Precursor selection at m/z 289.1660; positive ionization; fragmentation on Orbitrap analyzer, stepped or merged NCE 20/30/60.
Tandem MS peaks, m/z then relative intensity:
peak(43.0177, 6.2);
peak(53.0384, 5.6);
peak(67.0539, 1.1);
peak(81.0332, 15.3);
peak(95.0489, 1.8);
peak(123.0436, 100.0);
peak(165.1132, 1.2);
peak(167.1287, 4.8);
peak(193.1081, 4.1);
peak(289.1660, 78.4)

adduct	[M+H]+
precursor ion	C15H21N4O2+
formula	C15H20N4O2
rdbe	8
smiles	Cc1cc(C(=O)N2CCN(c3nccn3C)CC2)c(C)o1
